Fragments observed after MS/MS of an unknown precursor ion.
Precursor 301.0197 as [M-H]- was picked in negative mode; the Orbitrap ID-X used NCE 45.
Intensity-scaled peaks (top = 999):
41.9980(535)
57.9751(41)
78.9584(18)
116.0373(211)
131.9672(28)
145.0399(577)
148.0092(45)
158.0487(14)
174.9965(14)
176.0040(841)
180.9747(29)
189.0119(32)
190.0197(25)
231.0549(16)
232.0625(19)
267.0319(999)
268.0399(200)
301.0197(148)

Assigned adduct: [M-H]-. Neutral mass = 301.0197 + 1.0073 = 302.0270 Da.
Accurate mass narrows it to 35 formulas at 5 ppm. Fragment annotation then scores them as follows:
C14H11N2O2PS -3.0 ppm, 93%
C15H11ClN2OS -3.6 ppm, 99%
C7H13Cl2FN6S -4.5 ppm, 84%
Best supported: C15H11ClN2OS, mass error -3.6 ppm, RDBE 11.
Major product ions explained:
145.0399 C8H5N2O-, loss of C7H5ClS
116.0373 C7H4N2-, loss of C8H6ClOS
41.9980 CNO-, loss of C14H10ClNS; cyanate
Hence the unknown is O=c1nc(SCc2cccc(Cl)c2)[nH]c2ccccc12, corresponding to C15H11ClN2OS.
